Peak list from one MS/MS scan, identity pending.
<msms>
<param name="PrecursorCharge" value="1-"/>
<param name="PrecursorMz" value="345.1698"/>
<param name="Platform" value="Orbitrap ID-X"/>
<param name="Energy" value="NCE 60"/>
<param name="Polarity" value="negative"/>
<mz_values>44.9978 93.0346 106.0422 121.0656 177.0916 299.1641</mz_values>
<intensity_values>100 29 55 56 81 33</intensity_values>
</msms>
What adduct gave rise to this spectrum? [M+HCOO]-. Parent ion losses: CH2O2 (formic acid from the adduct) to 299.1641. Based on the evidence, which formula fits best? C19H24O3. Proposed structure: Oc1ccc(CCCCC(O)CCc2ccc(O)cc2)cc1. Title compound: (+)-Centrolobol. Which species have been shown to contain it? Parthenocissus tricuspidata, Acer maximowiczianum, Centrolobium tomentosum and 5 more.
